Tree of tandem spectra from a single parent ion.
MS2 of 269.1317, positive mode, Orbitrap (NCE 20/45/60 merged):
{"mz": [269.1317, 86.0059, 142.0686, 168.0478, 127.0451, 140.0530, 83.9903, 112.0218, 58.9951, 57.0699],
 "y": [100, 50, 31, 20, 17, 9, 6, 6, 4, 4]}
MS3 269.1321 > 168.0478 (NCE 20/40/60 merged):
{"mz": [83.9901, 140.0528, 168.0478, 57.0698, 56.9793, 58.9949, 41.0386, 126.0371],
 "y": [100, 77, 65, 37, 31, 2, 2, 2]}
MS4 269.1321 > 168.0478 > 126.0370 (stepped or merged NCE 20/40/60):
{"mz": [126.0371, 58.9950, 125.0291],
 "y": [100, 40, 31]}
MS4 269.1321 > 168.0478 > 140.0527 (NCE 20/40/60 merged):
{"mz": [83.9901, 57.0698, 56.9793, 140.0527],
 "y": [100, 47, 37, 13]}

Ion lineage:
C13H21N2O2S+ -(C5H11NO)-> C8H10NOS+ -(C2H2O)-> C6H8NS+
C13H21N2O2S+ -(C5H11NO)-> C8H10NOS+ -(CO)-> C7H10NS+
adduct: [M+H]+
formula: C13H20N2O2S
smiles: C(=O)(NCC1CCCO1)c1cnc(C(C)(C)C)s1
